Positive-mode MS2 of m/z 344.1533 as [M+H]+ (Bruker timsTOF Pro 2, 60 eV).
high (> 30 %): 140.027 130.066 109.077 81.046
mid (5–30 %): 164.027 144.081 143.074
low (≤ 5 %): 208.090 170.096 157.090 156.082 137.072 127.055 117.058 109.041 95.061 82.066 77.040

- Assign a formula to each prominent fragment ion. 164.027 C9H7ClN+; 156.082 C11H10N+; 144.081 C10H10N+; 143.074 C10H9N+; 140.027 C7H7ClN+; 130.066 C9H8N+; 109.077 C6H9N2+; 81.046 C4H5N2+
- m/z 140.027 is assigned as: C7H7ClN+
- Product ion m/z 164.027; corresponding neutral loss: C10H16N2O
- Which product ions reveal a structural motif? 77.040 = phenyl
- Anyone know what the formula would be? C19H22ClN3O
- How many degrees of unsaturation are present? 10
- What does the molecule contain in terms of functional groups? amide, benzene ring, pyrazole, aryl chloride
- In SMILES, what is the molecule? CCn1cc(CC(=O)N2CC3(CCCC3)c3cccc(Cl)c32)cn1
